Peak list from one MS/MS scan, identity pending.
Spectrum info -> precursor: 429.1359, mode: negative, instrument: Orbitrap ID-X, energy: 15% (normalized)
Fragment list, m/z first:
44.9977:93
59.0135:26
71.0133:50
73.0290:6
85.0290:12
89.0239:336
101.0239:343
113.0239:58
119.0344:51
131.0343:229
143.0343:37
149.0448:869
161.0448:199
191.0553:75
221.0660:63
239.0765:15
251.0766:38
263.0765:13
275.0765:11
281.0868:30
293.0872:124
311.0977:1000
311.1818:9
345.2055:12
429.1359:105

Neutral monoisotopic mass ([M+HCOO]-): 429.1359 - 44.9982 = 384.1377 Da
Formula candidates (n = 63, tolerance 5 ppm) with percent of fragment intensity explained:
C15H21FN6O3S -0.8 ppm, 99%
C13H24N2O11 -0.8 ppm, 99%
C15H27ClFN2O4P -1.0 ppm, 99%
C10H21F5N6O2S +2.6 ppm, 99%
C14H28N2O6S2 -3.1 ppm, 100%
Equal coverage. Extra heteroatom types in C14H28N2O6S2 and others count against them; C13H24N2O11 stands (-0.8 ppm, RDBE 3).
Working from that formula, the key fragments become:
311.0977 C11H19O10-, loss of C3H6N2O3
293.0872 C11H17O9-, loss of C3H8N2O4
191.0553 C7H11O6-, loss of C7H14N2O7
161.0448 C6H9O5-, loss of C8H16N2O8
149.0448 C5H9O5-, loss of C9H16N2O8
131.0343 C5H7O4-, loss of C9H18N2O9
101.0239 C4H5O3-, loss of C10H20N2O10
89.0239 C3H5O3-, loss of C11H20N2O10
44.9977 CHO2-, loss of C13H24N2O11
Which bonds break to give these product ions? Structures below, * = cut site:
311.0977 *OC1OC(COC2OCC(O)C(O)C2O)C(O)C(O)C1O
293.0872 *C1OC(COC2OCC(O)C(O)C2O)C(O)C(O)C1O
161.0448 *COC1OCC(O)C(O)C1O
149.0448 *OC1OCC(O)C(O)C1O
Identified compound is Macrozamin; C13H24N2O11; [N+](C)([O-])=NCOC1OC(COC2OCC(O)C(O)C2O)C(O)C(O)C1O
NP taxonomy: Alkaloids > Pseudoalkaloids
